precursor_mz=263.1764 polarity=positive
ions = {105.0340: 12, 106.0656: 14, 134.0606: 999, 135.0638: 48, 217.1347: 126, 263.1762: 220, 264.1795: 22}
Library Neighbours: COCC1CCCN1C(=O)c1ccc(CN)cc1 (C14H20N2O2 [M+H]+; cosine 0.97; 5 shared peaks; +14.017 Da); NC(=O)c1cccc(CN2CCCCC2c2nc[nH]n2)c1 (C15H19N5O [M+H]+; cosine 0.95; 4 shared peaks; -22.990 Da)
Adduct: [M+H]+
Neutral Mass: 262.1681
Formula: C15H22N2O2
Smiles: CCOC1CCCN(C(=O)c2ccc(CN)cc2)C1
Instrument: Bruker timsTOF Pro 2
Collision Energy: 20 eV
Ccs: 161.9
